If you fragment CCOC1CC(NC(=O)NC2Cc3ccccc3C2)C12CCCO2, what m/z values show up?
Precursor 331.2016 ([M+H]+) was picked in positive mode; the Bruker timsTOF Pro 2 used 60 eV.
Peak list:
+++ (>30%): 79.0547 [C6H7+], 80.0500 [C5H6N+], 81.0703 [C6H9+], 82.0655 [C5H8N+], 117.0703 [C9H9+]. ++ (5-30%): 93.0577 [C6H7N+], 108.0812 [C7H10N+], 115.0548 [C9H7+].
CCS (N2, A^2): 275.9
